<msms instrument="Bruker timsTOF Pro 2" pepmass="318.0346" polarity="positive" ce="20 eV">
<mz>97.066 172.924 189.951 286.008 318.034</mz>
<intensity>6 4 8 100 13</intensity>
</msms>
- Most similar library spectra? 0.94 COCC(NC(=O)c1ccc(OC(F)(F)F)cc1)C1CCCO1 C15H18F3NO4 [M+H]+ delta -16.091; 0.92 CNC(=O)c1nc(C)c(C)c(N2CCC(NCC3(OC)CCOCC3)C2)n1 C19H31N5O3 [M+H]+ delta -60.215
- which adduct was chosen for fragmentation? [M+H]+
- Write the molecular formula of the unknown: C12H16BrNO4
- Precursor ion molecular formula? C12H17BrNO4+
- Exercise: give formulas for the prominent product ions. 286.008 C11H13BrNO3+, 189.951 C5H5BrNO2+, 97.066 C6H9O+
- Structure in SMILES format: COCC(NC(=O)c1occc1Br)C1CCCO1
